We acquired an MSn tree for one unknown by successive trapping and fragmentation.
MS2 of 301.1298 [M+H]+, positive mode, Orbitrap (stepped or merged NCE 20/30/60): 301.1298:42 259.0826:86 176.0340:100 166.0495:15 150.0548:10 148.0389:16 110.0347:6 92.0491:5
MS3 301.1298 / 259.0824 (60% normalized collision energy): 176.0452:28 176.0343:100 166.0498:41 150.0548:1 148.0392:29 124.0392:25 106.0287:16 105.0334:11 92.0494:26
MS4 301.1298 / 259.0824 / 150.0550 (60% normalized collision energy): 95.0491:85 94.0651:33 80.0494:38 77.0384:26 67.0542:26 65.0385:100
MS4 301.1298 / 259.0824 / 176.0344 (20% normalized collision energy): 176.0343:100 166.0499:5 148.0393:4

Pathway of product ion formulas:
C15H17N4O3+, minus C3H6 gives C12H11N4O3+, minus C4H3N3O gives C8H8NO2+
C15H17N4O3+, minus C3H6 gives C12H11N4O3+, minus C3H5N3 gives C9H6NO3+
1. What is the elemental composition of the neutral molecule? C15H16N4O3
2. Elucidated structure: CC(C)n1cc(NC(=O)c2ccc3c(c2)NC(=O)CO3)cn1
